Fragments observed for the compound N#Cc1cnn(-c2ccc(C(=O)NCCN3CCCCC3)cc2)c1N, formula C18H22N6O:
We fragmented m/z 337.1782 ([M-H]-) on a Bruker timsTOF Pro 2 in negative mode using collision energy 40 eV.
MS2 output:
90.0096 100
172.0505 6
182.0602 8
183.0675 15
212.0697 9
238.0740 8
271.1562 21
337.1778 16
Ion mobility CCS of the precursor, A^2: 197.3
